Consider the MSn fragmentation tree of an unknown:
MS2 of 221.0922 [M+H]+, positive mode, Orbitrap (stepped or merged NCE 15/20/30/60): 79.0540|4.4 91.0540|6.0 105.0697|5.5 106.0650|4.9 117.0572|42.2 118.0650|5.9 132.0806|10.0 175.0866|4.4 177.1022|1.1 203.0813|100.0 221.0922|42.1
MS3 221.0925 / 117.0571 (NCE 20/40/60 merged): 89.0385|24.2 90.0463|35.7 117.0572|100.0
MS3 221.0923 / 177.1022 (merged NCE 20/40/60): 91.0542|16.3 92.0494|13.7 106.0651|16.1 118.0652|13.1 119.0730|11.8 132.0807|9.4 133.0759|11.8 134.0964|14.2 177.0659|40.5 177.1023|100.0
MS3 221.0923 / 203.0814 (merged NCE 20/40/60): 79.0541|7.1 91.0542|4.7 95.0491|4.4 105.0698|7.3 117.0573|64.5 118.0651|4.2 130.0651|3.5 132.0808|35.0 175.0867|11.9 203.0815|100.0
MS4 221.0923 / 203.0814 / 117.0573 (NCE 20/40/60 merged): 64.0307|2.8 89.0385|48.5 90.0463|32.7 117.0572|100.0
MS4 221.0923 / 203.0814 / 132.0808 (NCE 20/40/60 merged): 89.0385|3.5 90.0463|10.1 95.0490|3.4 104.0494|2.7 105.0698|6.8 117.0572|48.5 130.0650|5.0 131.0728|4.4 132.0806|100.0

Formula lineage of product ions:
C11H13N2O3+, minus C3H6NO3 gives C8H7N+
C11H13N2O3+, minus CO2 gives C10H13N2O+
C11H13N2O3+, minus H2O gives C11H11N2O2+, minus C3H4NO2 gives C8H7N+
C11H13N2O3+, minus H2O gives C11H11N2O2+, minus C2HNO2 gives C9H10N+
What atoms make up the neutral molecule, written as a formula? C11H12N2O3. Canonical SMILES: C1CNC(=O)N1c1cccc(C(=O)O)c1C.
